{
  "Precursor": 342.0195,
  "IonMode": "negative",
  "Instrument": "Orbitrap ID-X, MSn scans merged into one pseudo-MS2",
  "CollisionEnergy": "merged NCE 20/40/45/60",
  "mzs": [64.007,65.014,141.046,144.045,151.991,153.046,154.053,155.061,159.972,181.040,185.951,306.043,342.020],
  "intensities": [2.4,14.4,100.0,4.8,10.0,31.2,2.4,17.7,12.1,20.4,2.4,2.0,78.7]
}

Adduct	[M-H]-
Formula	C17H11Cl2N3O
Precursor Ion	C17H10Cl2N3O-
Fragments	181.040 C11H5N2O-; 159.972 C6H4Cl2N-; 155.061 C10H7N2-; 153.046 C10H5N2-; 151.991 C7H3ClNO-; 141.046 C9H5N2-
Smiles	N#Cc1cn(CC(=O)Nc2cccc(Cl)c2Cl)c2ccccc12
